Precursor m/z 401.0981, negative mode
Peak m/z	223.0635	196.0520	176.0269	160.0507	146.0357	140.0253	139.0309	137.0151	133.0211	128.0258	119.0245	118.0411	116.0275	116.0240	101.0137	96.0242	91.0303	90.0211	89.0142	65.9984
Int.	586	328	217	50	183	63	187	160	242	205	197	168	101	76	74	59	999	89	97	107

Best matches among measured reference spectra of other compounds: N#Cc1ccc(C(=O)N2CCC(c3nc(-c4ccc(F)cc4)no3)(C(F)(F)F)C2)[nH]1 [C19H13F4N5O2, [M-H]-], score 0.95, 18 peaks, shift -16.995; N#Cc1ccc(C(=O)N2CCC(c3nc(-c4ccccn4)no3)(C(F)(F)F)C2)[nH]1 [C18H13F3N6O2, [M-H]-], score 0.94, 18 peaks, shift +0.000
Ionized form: [M-H]-
So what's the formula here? C18H13F3N6O2
Annotated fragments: 196.0520 C11H6N3O-; 146.0357 C7H4N3O-; 128.0258 C7H2N3-; 119.0245 C6H3N2O-; 91.0303 C5H3N2-
Detected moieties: amide; nitrile; pyridine; pyrrolidine; trifluoromethyl
Please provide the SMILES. N#Cc1ccc(C(=O)N2CCC(c3nc(-c4cccnc4)no3)(C(F)(F)F)C2)[nH]1
Which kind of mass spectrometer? Bruker timsTOF Pro 2
CE: 60 eV
Collision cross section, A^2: 187.7
